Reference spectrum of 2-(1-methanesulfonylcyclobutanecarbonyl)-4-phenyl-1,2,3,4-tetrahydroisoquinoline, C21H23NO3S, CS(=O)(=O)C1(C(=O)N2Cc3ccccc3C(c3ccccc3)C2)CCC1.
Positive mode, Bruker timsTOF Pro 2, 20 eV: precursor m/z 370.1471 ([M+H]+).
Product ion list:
minor, below 5%: 161.027 [C6H9O3S+],112.076 [C6H10NO+],115.054 [C9H7+] | intermediate, 5-30%: 178.054 [C6H12NO3S+],290.154 [C20H20NO+],291.161 [C20H21NO+] | dominant, above 30% of base peak: 193.102 [C15H13+],370.148 [C21H24NO3S+]
Ion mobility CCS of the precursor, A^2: 180.7
